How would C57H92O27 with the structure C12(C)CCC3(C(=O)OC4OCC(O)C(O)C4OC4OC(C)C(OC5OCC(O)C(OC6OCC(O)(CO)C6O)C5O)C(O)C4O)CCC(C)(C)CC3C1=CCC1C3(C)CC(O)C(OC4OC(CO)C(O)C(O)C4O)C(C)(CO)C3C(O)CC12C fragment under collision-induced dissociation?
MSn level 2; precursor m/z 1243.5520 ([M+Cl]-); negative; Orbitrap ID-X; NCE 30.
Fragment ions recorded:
113.0240 (789), 131.0353 (774), 469.1554 (999)
